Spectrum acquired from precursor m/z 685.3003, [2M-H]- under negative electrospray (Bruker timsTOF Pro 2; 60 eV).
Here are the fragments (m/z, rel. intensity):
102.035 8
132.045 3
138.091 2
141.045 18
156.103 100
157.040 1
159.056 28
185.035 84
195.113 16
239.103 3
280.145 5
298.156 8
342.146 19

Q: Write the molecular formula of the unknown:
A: C18H21N3O4
Q: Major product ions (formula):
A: 342.146 C18H20N3O4-, 298.156 C17H20N3O2-, 280.145 C17H18N3O-, 185.035 C10H5N2O2-, 159.056 C9H7N2O-, 156.103 C8H14NO2-, 141.045 C9H5N2-
Q: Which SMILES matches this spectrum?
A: O=C(O)CCC1CCCCN1C(=O)Cn1ncc2ccccc2c1=O
Q: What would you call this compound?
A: 3-{1-[2-(1-oxo-1,2-dihydrophthalazin-2-yl)acetyl]piperidin-2-yl}propanoic acid
